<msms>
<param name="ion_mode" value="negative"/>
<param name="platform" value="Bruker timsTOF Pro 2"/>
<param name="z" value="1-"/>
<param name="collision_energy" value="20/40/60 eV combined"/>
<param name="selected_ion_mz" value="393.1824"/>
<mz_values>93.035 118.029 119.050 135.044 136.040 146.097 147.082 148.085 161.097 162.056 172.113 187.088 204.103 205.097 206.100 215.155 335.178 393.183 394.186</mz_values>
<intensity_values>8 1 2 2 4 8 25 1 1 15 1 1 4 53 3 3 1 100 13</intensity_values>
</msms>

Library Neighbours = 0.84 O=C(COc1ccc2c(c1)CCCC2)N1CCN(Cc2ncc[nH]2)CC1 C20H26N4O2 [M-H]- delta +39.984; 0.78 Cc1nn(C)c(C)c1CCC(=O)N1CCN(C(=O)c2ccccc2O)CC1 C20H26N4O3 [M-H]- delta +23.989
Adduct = [M-H]-
Formula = C23H26N2O4
Fragments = 205.097 C11H13N2O2-, 162.056 C9H8NO2-, 147.082 C10H11O-, 146.097 C10H12N-, 93.035 C6H5O-
Groups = amide, phenol, benzene ring, piperazine
Smiles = C1CCc2ccc(OCC(=O)N3CCN(C(=O)c4ccccc4O)CC3)cc2C1
